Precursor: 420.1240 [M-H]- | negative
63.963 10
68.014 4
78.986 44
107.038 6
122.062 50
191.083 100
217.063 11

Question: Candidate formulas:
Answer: C19H23N3O6S (+1.2 ppm), C14H27Cl2F2N5OS (+7.4 ppm), C15H25FN5O4PS (-8.6 ppm); 176 CHNOPSFCl formulas within 10 ppm
Question: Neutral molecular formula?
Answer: C19H23N3O6S
Question: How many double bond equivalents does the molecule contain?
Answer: 10
Question: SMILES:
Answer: COc1cccc(NC(=O)CN(CC(=O)Nc2cccc(OC)c2)S(C)(=O)=O)c1
Question: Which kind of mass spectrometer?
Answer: Bruker timsTOF Pro 2
Question: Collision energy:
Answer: 40 eV
Question: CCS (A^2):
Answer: 195.5
